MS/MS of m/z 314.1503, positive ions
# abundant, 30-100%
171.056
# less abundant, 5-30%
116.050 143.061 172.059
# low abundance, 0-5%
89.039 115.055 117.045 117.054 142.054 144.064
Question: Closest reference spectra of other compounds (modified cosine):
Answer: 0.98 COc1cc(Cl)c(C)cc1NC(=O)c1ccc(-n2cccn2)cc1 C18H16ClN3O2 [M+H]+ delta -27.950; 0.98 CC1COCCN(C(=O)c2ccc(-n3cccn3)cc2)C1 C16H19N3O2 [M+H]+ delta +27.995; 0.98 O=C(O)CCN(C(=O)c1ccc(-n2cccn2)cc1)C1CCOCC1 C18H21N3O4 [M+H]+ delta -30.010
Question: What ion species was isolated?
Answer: [M+H]+
Question: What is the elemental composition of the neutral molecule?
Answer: C17H19N3O3
Question: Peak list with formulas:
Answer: 171.056 C10H7N2O+, 143.061 C9H7N2+
Question: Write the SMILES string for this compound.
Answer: CC(CN(C(=O)c1ccc(-n2cccn2)cc1)C1CC1)C(=O)O
Question: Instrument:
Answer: Bruker timsTOF Pro 2
Question: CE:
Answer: 40 eV
Question: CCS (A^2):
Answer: 172.9
